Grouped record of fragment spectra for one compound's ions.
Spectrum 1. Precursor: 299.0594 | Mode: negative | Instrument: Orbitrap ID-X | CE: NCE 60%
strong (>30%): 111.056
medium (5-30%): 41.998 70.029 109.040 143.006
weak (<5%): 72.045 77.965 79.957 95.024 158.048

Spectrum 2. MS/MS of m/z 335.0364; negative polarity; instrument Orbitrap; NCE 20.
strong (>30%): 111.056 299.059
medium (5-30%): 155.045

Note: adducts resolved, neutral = 300.0667 from 299.0594 as [M-H]-, 300.0670 from 335.0364 as [M+Cl]-.
Question: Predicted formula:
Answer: C13H14ClFN2O3
Question: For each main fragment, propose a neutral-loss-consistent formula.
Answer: from the [M+Cl]- precursor, 299.059 C13H13ClFN2O3-, 155.045 C6H7N2O3-, 111.056 C5H7N2O-
Question: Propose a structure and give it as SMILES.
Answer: O=C(O)CC1C(=O)NCCN1Cc1ccc(F)cc1Cl
Question: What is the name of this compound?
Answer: [1-(2-chloro-4-fluorobenzyl)-3-oxo-2-piperazinyl]acetic acid
